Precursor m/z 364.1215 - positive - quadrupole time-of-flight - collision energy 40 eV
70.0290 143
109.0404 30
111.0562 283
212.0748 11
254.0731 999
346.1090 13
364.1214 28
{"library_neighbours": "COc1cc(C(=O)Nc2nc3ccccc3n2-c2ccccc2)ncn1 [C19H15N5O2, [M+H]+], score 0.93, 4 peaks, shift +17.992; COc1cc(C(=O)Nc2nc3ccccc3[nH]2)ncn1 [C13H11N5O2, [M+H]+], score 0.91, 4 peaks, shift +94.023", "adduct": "[M+H]+", "formula": "C19H14FN5O2", "smiles": "COc1cc(C(=O)Nc2nc3ccccc3n2-c2ccccc2F)ncn1", "name": "N-[1-(2-fluorophenyl)-1H-1,3-benzodiazol-2-yl]-6-methoxypyrimidine-4-carboxamide"}
